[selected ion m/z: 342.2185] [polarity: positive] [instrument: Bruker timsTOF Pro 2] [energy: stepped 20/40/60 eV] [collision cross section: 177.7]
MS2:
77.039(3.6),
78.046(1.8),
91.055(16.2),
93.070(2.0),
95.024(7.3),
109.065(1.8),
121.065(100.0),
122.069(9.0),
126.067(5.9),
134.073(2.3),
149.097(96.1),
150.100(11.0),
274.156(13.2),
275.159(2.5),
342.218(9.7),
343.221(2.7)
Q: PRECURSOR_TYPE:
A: [M+H]+
Q: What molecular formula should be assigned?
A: C20H27N3O2
Q: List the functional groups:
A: amide, methoxy, benzene ring, pyrazole
Q: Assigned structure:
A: COc1ccc(CC(C)N(C)C(=O)c2ccnn2C2CCCC2)cc1
Q: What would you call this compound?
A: 1-cyclopentyl-N-[1-(4-methoxyphenyl)propan-2-yl]-N-methyl-1H-pyrazole-5-carboxamide
